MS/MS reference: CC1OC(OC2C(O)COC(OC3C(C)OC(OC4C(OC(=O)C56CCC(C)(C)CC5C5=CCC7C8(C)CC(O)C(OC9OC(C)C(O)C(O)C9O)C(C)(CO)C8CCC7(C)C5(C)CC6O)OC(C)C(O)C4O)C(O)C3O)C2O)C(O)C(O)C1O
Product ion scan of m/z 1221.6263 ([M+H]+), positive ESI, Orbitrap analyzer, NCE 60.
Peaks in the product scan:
[71.049,44] = C4H7O+, [83.049,100] = C5H7O+, [85.028,91] = C4H5O2+, [95.085,33], [111.044,57] = C6H7O2+, [119.085,50], [145.101,46], [187.148,33]
